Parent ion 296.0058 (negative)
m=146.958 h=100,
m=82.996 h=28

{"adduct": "[M-H]-", "neutral_mass": "297.0129", "formula": "C12H11NO4S2", "precursor_ion": "C12H10NO4S2-", "groups": "carboxylic acid, sulfonamide, benzene ring, thiophene", "smiles": "O=S(=O)(NC(C(=O)O)c1ccccc1)c1cccs1", "name": "phenyl[(thien-2-ylsulfonyl)amino]acetic acid", "instrument": "Orbitrap ID-X", "collision_energy": "20% (normalized)"}
